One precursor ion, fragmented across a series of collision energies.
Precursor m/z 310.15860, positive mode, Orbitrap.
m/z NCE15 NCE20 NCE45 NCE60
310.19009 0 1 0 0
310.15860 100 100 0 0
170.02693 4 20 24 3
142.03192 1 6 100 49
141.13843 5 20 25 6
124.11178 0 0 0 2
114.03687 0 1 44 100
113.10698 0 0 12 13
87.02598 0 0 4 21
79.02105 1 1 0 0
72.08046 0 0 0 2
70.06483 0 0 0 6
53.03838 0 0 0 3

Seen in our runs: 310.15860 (C15H24N3O2S+) tops the low-energy scan, 114.03687 (C5H8NS+) tops the high-energy scan.
Adduct: [M+H]+
Fragments: 170.02693 C7H8NO2S+, 142.03192 C6H8NOS+, 141.13843 C8H17N2+, 114.03687 C5H8NS+, 113.10698 C6H13N2+
Formula: C15H23N3O2S
Name: 3-(2-{[1,3'-bipyrrolidin]-1'-yl}-2-oxoethyl)-4,5-dimethyl-2,3-dihydro-1,3-thiazol-2-one
Smiles: Cc1sc(=O)n(CC(=O)N2CCC(N3CCCC3)C2)c1C
